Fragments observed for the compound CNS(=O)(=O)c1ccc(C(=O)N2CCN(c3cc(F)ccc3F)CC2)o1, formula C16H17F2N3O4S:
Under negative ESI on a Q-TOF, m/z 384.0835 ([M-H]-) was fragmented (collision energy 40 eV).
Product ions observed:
M 5 to 30%: 124.0403; 128.0316; 136.0405; 149.0357; 154.0475; 197.0891; 291.0953
S over 30%: 305.0985
Ion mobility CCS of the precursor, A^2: 190.2
